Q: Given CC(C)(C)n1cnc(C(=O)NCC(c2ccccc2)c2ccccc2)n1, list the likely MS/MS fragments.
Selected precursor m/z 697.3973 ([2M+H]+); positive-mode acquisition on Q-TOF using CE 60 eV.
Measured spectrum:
96.0202:3[C3H2N3O+] 113.0468:23[C3H5N4O+] 166.0778:4[C13H10+] 181.1020:100[C14H13+] 215.0934:18[C11H11N4O+] 293.1407:72[C17H17N4O+]
CCS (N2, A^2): 288.9
